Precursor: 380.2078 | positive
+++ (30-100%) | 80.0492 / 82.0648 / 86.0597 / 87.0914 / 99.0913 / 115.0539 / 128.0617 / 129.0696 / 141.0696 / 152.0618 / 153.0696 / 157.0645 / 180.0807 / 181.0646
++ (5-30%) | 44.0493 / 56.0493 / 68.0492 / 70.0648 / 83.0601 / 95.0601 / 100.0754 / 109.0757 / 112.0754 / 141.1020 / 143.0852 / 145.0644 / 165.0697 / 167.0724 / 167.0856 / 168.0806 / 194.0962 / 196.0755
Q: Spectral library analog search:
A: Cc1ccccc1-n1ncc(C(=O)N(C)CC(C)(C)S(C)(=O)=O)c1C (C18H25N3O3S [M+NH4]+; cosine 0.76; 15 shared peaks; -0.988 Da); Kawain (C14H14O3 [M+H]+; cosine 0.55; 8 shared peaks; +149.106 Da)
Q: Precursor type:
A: [M+H]+
Q: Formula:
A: C21H25N5O2
Q: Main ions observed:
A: 153.0696 C12H9+; 128.0617 C10H8+; 99.0913 C5H11N2+; 87.0914 C4H11N2+; 82.0648 C5H8N+
Q: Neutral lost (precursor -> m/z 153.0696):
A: C9H17N5O2
Q: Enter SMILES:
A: CC(=O)N1CCN(Cc2cn(CCOc3cccc4ccccc34)nn2)CC1
Q: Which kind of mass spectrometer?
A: Orbitrap ID-X
Q: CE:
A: NCE 60%
